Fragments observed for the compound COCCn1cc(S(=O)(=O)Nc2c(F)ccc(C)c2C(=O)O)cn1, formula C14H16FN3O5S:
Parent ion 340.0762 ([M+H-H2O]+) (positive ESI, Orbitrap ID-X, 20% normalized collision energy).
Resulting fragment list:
**abundant (over 30%)** 59.0489, 162.0448, 236.0898, 244.0878, 340.0759
**less abundant (5 to 30%)** 133.1007, 171.0506, 176.9893, 189.0322, 194.9993, 207.0434, 218.0725
